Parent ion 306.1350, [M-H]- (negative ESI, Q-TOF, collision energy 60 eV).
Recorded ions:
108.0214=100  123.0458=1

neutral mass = 307.1420
precursor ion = C16H20NO5-
fragments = 108.0214 C6H4O2-
formula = C16H21NO5
rdbe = 7
groups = carboxylic acid; amide; methoxy; benzene ring; pyrrolidine
smiles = COc1ccccc1OCCC(=O)N1CCC(C)(C(=O)O)C1
